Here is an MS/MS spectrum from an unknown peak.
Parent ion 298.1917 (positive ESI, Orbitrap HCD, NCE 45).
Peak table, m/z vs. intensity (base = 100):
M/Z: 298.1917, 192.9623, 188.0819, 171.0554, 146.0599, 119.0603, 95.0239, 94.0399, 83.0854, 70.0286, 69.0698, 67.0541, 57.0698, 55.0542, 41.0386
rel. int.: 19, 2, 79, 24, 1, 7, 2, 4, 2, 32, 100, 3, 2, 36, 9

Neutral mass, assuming [M+NH4]+: 298.1917 - 18.0338 = 280.1579 Da.
Against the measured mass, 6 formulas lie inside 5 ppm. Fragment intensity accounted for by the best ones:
C10H22ClFN6 +0.1 ppm, 83%
C18H20N2O +1.1 ppm, 99%
C8H18F2N8O +2.5 ppm, 95%
C15H21FN2O2 -3.0 ppm, 65%
C16H25O2P -4.8 ppm, 60%
Taking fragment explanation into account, C18H20N2O ranks highest (+1.1 ppm; RDBE 10).
Taking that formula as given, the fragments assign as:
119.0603 C7H7N2+, loss of C11H17NO
70.0286 C3H4NO+, loss of C15H20N2
55.0542 C4H7+, loss of C14H17N3O
41.0386 C3H5+, loss of C15H19N3O
Answer: C18H20N2O, NC(C(=O)N1CCCc2ccccc2C1)c1ccccc1
